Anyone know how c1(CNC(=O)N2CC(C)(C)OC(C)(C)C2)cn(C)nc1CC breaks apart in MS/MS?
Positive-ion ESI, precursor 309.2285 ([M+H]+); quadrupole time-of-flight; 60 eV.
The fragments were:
<masses>67.0421 68.0499 80.0500 81.0579 82.0657 83.0609 95.0608 108.0684 109.0762 111.0921 123.0919 138.0663 166.0976</masses>
<heights>3 4 5 3 8 14 37 10 24 22 100 3 36</heights>
<label>"C4H5N+" "C4H6N+" "C5H6N+" "C5H7N+" "C5H8N+" "C4H7N2+" "C5H7N2+" "C6H8N2+" "C6H9N2+" "C6H11N2+" "C7H11N2+" "C6H8N3O+" "C8H12N3O+"</label>
Ion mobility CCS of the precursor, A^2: 184.3
